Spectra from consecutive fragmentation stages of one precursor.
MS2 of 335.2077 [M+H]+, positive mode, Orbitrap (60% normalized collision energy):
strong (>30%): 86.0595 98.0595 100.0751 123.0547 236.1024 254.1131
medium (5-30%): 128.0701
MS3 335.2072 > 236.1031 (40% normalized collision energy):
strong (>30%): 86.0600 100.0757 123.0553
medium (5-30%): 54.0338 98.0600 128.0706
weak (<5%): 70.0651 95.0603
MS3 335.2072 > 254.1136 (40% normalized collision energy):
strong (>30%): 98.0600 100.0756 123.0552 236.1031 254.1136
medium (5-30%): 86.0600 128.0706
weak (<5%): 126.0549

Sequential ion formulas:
C17H27N4O3+ -(C6H13N)-> C11H14N3O3+
MolecularFormula: C17H26N4O3
Translate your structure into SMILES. O=C(Cn1nc(C(=O)N2CCOCC2)cc1C)NC1CCCCC1
